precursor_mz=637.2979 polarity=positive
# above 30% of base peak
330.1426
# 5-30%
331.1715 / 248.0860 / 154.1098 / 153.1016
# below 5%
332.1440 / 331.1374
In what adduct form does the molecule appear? [2M+Na]+
Formula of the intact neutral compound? C15H21N3O4
Interpreted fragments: 330.1426 C15H21N3NaO4+; 153.1016 C8H13N2O+
Count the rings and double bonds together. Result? 7
Connectivity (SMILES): CC1(C(=O)O)CCN(C(=O)CCCc2nc(C3CC3)no2)C1
So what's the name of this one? 1-[4-(3-cyclopropyl-1,2,4-oxadiazol-5-yl)butanoyl]-3-methylpyrrolidine-3-carboxylic acid
Instrument: Bruker timsTOF Pro 2
CE: 40 eV
